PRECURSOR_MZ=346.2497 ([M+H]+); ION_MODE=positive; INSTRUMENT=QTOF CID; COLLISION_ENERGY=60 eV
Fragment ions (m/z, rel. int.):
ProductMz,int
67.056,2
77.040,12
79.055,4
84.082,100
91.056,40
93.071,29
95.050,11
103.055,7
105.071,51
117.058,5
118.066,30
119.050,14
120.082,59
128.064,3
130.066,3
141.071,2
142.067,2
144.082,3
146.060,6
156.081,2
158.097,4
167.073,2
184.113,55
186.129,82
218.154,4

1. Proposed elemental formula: C20H31N3O2
2. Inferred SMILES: CC1CN(Cc2ccccc2CNC(=O)C2(N)CCCC2)CC(C)O1
